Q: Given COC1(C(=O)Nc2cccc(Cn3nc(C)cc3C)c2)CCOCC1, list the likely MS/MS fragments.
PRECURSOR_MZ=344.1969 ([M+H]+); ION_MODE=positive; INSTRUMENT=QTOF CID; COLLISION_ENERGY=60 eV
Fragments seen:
strong (>30%): 91.055 [C7H7+] 118.067 [C8H8N+] 130.067 [C9H8N+] 132.046 [C8H6NO+] 143.075 [C10H9N+] 158.097 [C11H12N+] 168.082 [C12H10N+] 186.092 [C12H12NO+]
Collision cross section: 183.9
